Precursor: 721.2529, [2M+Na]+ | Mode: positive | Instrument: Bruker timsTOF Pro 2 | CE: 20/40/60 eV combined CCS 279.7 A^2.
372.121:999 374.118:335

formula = C16H20ClN5O2
